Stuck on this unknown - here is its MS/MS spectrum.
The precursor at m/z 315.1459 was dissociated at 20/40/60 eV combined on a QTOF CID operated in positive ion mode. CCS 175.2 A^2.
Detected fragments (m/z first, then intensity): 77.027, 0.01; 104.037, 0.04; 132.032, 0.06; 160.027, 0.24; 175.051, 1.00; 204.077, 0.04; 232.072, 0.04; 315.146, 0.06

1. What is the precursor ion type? [M+H]+
2. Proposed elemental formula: C16H18N4O3
3. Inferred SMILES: COc1cccn2ncc(C(=O)N3CC(=O)N(CC4CC4)C3)c12
